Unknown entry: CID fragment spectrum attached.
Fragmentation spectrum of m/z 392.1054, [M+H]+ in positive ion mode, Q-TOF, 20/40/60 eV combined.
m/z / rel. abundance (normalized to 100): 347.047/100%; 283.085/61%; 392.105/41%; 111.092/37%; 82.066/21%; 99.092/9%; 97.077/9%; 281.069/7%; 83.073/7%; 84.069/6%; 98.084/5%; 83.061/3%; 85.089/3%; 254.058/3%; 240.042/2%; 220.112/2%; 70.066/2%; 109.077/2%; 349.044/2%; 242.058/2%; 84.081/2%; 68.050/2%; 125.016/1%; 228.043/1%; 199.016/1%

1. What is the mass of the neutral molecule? 391.0969
2. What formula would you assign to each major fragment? 347.047 C13H16ClN2O5S+, 283.085 C13H16ClN2O3+, 281.069 C13H14ClN2O3+, 111.092 C6H11N2+, 99.092 C5H11N2+, 97.077 C5H9N2+, 83.073 C5H9N+, 82.066 C5H8N+
3. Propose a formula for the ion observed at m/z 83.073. C5H9N+
4. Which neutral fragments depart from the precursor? C2H7N (dimethylamine or ethylamine) to 347.047
5. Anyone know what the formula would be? C15H22ClN3O5S
6. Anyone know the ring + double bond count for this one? 6
7. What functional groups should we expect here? carboxylic acid; tertiary amine; sulfonamide; benzene ring; piperazine; aryl chloride
8. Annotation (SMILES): CN(C)S(=O)(=O)N1CCN(CCOc2ccc(C(=O)O)cc2Cl)CC1
